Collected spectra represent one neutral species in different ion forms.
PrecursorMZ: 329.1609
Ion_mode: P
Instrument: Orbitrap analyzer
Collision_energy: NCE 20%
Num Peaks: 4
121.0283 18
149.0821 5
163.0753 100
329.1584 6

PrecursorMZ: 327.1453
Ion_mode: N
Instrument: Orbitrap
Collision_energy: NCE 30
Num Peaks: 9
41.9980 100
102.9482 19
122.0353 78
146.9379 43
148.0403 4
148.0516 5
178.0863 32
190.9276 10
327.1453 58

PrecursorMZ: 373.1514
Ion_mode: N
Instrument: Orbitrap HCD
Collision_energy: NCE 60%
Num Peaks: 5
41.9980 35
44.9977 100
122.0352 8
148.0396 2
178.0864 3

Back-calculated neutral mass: 328.1536 from 329.1609 as [M+H]+, 328.1526 from 327.1453 as [M-H]-, 328.1532 from 373.1514 as [M+HCOO]-.
- Top-ranked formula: C17H20N4O3
- Key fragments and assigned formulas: from the [M-H]- precursor, 148.0516 C7H6N3O-, 148.0403 C8H6NO2-, 41.9980 CNO-
- Top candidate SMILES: CC(C)Oc1ccc(C(=O)NCCNC(=O)c2cnccn2)cc1
